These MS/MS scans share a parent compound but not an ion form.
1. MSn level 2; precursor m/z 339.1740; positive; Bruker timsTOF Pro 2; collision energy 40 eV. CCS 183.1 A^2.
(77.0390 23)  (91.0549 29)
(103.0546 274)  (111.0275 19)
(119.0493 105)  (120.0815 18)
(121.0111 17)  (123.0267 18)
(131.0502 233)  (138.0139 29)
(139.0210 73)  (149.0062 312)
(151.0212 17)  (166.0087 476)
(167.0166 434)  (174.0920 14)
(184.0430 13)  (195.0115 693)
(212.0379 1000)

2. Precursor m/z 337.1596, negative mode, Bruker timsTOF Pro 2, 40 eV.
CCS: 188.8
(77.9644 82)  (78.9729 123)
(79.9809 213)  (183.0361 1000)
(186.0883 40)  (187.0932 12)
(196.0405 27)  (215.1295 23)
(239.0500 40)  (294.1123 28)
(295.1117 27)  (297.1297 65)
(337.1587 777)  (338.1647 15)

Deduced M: 338.1667 from 339.1740 as [M+H]+, 338.1669 from 337.1596 as [M-H]-.
Q: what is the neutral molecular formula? C17H26N2O3S
Major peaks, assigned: from the [M+H]+ precursor, 212.0379 C9H10NO3S+; 195.0115 C9H7O3S+; 167.0166 C8H7O2S+; 166.0087 C8H6O2S+; 149.0062 C8H5OS+
What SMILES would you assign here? C(=O)(c1cc(S(N)(=O)=O)c(C)cc1C)N(CCC(C)C)C1CC1
